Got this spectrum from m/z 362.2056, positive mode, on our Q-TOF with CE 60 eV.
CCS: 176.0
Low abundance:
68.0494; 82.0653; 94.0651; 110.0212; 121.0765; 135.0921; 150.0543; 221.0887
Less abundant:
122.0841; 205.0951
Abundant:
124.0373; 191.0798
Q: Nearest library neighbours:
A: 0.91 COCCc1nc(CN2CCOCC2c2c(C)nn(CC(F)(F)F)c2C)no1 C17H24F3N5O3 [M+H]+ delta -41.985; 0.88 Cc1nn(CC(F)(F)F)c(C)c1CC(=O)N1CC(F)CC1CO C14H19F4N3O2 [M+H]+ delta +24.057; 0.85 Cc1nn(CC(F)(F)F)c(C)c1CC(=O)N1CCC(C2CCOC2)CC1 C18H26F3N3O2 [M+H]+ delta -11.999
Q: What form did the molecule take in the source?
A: [M+H]+
Q: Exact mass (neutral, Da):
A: 361.1977
Q: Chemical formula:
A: C17H26F3N3O2
Q: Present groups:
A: alcohol, tertiary amine, morpholine, pyrazole, trifluoromethyl
Q: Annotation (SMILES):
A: Cc1nn(CC(F)(F)F)c(C)c1C1COCCN1CCC1(O)CCC1
